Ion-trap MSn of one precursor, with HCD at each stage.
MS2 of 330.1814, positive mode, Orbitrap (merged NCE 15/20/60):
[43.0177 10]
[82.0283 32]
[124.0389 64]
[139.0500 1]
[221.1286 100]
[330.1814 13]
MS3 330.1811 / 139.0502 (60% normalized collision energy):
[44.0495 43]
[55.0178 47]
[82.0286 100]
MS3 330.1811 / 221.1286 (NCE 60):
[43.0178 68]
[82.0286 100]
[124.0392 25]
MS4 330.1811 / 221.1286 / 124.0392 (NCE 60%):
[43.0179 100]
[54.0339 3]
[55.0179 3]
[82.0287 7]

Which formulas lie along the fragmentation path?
C18H24N3O3+, minus C12H17NO gives C6H7N2O2+
C18H24N3O3+, minus C6H7NO gives C12H17N2O2+, minus C6H11N gives C6H6NO2+
1. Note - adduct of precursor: [M+H]+
2. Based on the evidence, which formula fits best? C18H23N3O3
3. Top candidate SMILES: Cc1cc(OCC2CCCN(C(=O)c3c(C)noc3C)C2)ccn1
